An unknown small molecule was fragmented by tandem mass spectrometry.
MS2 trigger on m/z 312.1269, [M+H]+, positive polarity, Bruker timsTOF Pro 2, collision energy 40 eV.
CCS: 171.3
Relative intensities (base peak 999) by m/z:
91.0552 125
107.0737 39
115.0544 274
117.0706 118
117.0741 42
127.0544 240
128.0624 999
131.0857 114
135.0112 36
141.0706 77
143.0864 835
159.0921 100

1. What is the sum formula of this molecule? C15H21NO4S
2. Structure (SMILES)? CCS(=O)(=O)CC(=O)NCC1CCOC1c1ccccc1
